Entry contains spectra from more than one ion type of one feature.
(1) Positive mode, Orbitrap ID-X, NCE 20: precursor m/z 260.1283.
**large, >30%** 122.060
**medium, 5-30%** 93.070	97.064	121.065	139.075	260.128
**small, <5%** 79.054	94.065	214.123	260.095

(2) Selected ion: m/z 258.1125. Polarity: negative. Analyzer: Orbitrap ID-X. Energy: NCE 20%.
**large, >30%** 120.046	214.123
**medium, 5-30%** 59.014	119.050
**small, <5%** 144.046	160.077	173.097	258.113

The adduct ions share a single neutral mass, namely 259.1210 from 260.1283 as [M+H]+, 259.1198 from 258.1125 as [M-H]-.
Give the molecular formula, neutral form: C15H17NO3. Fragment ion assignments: from the [M-H]- precursor, 214.123 C14H16NO-; 160.077 C10H10NO-; 120.046 C7H6NO-; 119.050 C8H7O-; 59.014 C2H3O2-. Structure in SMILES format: CC=CC=CC(CC(=O)O)Nc1ccc(C=O)cc1.
